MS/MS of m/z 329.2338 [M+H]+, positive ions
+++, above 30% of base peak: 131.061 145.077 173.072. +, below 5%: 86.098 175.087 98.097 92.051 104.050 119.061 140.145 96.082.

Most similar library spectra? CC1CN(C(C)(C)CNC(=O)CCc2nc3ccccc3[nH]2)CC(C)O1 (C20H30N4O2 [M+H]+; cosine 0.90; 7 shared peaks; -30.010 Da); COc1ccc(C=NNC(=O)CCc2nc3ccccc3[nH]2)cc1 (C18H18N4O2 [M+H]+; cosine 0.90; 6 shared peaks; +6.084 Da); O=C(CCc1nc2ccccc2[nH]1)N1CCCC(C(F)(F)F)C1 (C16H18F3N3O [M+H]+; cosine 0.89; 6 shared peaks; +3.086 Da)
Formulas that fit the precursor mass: C19H28N4O (+0.6 ppm), C16H29FN4O2 (-2.8 ppm), C18H32O5 (+4.7 ppm), C18H33ClN2O (-4.9 ppm), C16H32N4OS (-9.6 ppm); 15 CHNOPSFCl formulas within 10 ppm
Top-ranked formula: C19H28N4O
Product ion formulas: 175.087 C10H11N2O+, 173.072 C10H9N2O+, 145.077 C9H9N2+, 131.061 C8H7N2+, 86.098 C5H12N+
Functional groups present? amide, tertiary amine, benzene ring, piperidine, imidazole
Library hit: 3-(1H-1,3-benzodiazol-2-yl)-N-{[1-(propan-2-yl)piperidin-3-yl]methyl}propanamide
Report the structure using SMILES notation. CC(C)N1CCCC(CNC(=O)CCc2nc3ccccc3[nH]2)C1
Instrument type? Bruker timsTOF Pro 2
Energy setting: 60 eV
Collision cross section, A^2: 173.7
